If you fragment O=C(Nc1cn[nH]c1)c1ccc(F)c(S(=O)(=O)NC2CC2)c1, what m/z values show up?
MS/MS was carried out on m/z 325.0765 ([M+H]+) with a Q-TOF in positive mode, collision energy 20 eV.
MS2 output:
large (>30%) at m/z 204.058 254.040 325.078 [C13H14FN4O3S+].
medium (5-30%) at m/z 158.061 178.066 203.050 206.018 242.029 [C10H9FNO3S+].
